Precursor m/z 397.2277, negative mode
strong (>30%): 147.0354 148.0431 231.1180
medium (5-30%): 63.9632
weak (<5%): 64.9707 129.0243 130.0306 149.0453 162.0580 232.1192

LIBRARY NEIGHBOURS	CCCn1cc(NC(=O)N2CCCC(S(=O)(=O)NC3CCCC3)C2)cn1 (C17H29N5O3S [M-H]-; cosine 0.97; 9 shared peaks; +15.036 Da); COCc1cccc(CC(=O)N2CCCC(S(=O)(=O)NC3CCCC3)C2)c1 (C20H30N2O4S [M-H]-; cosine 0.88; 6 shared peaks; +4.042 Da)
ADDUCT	[M-H]-
FORMULA	C19H34N4O3S
FRAGMENTS	148.0431 C5H10NO2S-; 64.9707 HO2S-; 63.9632 O2S-
SMILES	CN1C2CCC1CC(NC(=O)N1CCCC(S(=O)(=O)NC3CCCC3)C1)C2
INSTRUMENT	Bruker timsTOF Pro 2
COLLISION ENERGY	60 eV
CCS	205.9
